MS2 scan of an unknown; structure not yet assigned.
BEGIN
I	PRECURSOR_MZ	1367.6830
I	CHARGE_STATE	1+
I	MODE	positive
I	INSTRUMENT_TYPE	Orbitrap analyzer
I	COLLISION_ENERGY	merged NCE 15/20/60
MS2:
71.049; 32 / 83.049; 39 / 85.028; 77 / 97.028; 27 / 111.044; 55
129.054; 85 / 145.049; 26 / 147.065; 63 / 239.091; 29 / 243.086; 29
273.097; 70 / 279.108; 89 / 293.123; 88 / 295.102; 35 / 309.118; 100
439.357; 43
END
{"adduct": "[M+H]+", "formula": "C65H106O30", "class": "Lipids and lipid-like molecules > Prenol lipids", "smiles": "CC1OC(OC2C(CO)OC(OCC3OC(OC(=O)C45CCC(C)(C)CC4C4=CCC6C7(C)CCC(OC8OCC(OC9OC(CO)C(O)C(O)C9O)C(O)C8OC8OC(C)C(O)C(O)C8O)C(C)(C)C7CCC6(C)C4(C)CC5)C(O)C(O)C3O)C(O)C2O)C(O)C(O)C1O", "name": "Hederacolchiside E"}
